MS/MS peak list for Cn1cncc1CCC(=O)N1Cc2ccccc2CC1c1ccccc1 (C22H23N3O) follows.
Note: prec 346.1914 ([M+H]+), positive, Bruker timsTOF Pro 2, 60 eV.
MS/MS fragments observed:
strong (>30%): 115.0545 95.0608 109.0764 178.0782
medium (5-30%): 137.0716 91.0547 165.0702 193.1017
weak (<5%): 191.0863 106.0657 83.0611 242.1295 81.0455 192.0926 68.0502 152.0626 130.0659 177.0698
